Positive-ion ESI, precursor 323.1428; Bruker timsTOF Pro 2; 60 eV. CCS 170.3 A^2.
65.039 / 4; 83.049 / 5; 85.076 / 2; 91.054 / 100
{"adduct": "[M+H]+", "neutral_mass": "322.1351", "candidate_formulas": "C14H16F2N6O (+0.5 ppm), C16H22N2O3S (+1.3 ppm), C11H23ClN6OS (+3.9 ppm), C14H19FN6S (-6.4 ppm), C12H22N2O8 (-6.5 ppm); 45 CHNOPSFCl formulas within 10 ppm", "formula": "C16H22N2O3S", "precursor_ion": "C16H23N2O3S+", "fragments": "91.054 C7H7+, 83.049 C5H7O+, 65.039 C5H5+", "smiles": "CC1CC1C(=O)N1CCN(S(=O)(=O)Cc2ccccc2)CC1"}
